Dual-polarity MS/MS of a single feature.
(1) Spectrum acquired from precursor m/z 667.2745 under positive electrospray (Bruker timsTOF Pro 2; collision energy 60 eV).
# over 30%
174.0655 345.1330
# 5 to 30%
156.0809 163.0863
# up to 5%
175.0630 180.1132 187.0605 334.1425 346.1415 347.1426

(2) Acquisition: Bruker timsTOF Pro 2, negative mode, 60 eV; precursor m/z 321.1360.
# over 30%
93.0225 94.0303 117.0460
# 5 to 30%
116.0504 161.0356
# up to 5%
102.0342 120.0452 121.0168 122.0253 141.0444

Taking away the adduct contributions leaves 322.1426 from 667.2745 as [2M+Na]+, 322.1433 from 321.1360 as [M-H]-.
Q: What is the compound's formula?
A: C18H18N4O2
Q: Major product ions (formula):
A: from the [2M+Na]+ precursor, 345.1330 C18H18N4NaO2+, 180.1132 C9H14N3O+, 174.0655 C9H8N3O+, 163.0863 C9H11N2O+, 156.0809 C11H10N+
Q: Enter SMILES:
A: C1CCN(c2ccccc2C#N)CCN1C(=O)c1ccc(O)nc1
